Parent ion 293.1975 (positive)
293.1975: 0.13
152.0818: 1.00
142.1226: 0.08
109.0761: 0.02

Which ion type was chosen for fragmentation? [M+H]+
Anyone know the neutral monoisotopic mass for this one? 292.1899
Formula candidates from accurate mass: C15H24N4O2 (+1.0 ppm), C8H24N10S (-1.3 ppm), C12H25FN4O3 (-2.9 ppm), C10H25ClN8 (+3.9 ppm), C13H29N2O3P (-4.6 ppm); 6 CHNOPSFCl formulas within 5 ppm
What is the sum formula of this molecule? C15H24N4O2
Enter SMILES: CCn1ccnc1CNC(=O)N1CC(C)(C)C2COCC21
MS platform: Orbitrap ID-X
CE: NCE 20%
